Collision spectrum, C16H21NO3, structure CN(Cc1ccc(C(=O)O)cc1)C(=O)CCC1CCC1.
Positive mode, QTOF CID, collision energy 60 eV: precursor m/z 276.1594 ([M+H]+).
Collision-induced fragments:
strong (>30%): 77.0388 [C6H5+] 107.0494 [C7H7O+]
medium (5-30%): 79.0543 [C6H7+] 135.0446 [C8H7O2+]
Ion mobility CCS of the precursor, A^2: 171.3
